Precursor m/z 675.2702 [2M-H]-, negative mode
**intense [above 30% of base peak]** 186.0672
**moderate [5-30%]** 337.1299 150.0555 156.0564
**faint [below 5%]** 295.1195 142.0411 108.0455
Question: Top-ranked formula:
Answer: C18H18N4O3
Question: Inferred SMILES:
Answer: CC(=O)Nc1cccc(OCCNC(=O)c2ccc3[nH]cnc3c2)c1
Question: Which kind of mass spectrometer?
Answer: Bruker timsTOF Pro 2
Question: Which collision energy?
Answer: 60 eV
Question: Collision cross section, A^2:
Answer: 256.2
